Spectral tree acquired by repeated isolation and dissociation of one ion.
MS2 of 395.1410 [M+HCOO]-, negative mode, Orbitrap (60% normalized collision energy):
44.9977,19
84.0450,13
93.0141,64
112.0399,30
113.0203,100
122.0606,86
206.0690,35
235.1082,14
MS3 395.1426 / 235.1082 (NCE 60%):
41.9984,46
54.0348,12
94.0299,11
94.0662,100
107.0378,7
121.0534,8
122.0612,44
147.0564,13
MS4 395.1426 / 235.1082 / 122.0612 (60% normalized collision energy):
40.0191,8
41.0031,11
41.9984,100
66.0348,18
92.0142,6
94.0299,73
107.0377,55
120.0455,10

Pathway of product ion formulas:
C19H21F2N2O5-, minus C7H6F2O2 gives C12H15N2O3-, minus C5H7NO2 gives C7H8NO-
Q: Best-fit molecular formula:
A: C18H20F2N2O3
Q: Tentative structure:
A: CCc1cc(C(=O)NC(CC)C(O)c2c(F)cccc2F)cc(=O)[nH]1
